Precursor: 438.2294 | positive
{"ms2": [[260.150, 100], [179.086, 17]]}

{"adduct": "[M+H]+", "candidate_formulas": "C21H32ClF4N3 (+0.1 ppm), C24H28FN5O2 (-1.3 ppm), C25H32N3O2P (-2.5 ppm), C22H27F4N5 (+4.3 ppm); 50 CHNOPSFCl formulas within 5 ppm", "formula": "C24H28FN5O2", "smiles": "Cc1cc(C)nc(-n2nc(C)c(CC(=O)NC3(c4ccc(F)cc4)CCOCC3)c2C)n1", "instrument": "Orbitrap ID-X", "collision_energy": "NCE 30%"}
